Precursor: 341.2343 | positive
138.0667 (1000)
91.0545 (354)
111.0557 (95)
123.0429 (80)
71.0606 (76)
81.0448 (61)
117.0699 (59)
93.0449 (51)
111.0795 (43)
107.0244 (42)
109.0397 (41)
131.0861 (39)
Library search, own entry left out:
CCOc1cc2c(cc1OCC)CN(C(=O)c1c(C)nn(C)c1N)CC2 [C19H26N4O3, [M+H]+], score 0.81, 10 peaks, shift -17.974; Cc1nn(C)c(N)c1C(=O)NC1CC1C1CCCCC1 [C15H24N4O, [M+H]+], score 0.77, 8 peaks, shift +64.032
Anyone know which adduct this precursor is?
[M+H]+
Give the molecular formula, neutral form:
C20H28N4O
Write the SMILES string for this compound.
c1(C(=O)N2CCCCC2CCCc2ccccc2)c(C)nn(C)c1N
State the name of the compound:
1,3-dimethyl-4-[2-(3-phenylpropyl)piperidine-1-carbonyl]-1H-pyrazol-5-amine
Which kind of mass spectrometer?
Bruker timsTOF Pro 2
CE:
60 eV
CCS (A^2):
181.1
